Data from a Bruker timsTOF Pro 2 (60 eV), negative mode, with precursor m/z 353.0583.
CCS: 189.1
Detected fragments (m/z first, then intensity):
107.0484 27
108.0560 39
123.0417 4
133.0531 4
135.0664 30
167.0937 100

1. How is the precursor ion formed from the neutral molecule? [M-H]-
2. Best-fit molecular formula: C15H16Cl2N4O2
3. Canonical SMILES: COC1CN(C(=O)Cc2cccc(Cl)c2Cl)CC1c1c[nH]nn1
